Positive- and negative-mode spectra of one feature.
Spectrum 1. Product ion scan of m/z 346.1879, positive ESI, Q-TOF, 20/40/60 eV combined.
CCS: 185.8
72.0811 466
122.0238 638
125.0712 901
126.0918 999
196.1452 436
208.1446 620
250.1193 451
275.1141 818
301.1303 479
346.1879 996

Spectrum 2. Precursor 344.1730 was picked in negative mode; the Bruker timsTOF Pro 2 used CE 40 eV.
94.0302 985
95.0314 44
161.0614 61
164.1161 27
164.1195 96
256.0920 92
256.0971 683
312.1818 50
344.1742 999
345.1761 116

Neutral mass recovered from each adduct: 345.1806 from 346.1879 as [M+H]+; 345.1803 from 344.1730 as [M-H]-.
Q: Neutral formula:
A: C17H23N5O3
Q: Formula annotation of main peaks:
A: from the [M-H]- precursor, 312.1818 C17H22N5O-, 164.1195 C9H14N3-, 94.0302 C5H4NO-
Q: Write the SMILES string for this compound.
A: CCN1CCOC(CNC(=O)c2cc[nH]c(=O)c2)C1c1ccnn1C
